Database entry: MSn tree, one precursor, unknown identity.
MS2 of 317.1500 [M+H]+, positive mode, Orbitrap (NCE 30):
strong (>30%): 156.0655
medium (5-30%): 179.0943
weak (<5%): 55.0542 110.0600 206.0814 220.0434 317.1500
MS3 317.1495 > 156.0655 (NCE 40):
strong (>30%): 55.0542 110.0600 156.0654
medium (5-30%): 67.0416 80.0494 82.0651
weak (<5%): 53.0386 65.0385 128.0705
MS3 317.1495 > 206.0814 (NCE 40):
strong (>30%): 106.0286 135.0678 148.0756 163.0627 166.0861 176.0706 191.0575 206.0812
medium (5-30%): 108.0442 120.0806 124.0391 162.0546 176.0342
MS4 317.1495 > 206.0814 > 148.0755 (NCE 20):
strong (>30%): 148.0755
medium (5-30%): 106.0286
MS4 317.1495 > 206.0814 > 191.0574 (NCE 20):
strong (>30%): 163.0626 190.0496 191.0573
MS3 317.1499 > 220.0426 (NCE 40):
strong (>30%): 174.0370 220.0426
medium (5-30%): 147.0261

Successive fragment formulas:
C17H21N2O4+ -(C6H9NO)-> C11H12NO3+ -(C2H2O2)-> C9H10NO+
C17H21N2O4+ -(C6H9NO)-> C11H12NO3+ -(CH3)-> C10H9NO3+
Formula	C17H20N2O4
Smiles	CCCc1nc(C(=O)N2CC(C)Oc3ccc(OC)cc32)co1
